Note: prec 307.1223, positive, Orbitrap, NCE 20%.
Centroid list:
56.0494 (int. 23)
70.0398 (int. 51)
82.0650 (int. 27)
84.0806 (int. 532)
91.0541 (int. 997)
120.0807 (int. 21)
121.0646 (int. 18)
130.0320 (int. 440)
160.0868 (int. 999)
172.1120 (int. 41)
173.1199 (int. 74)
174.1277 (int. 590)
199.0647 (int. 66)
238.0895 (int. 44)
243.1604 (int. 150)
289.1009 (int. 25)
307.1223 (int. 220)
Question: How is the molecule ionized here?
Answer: [M+H]+
Question: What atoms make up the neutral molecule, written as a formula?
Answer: C14H18N4O2S
Question: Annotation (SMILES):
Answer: O=S(=O)(Cc1ccccc1)N1CCC(n2ccnn2)CC1
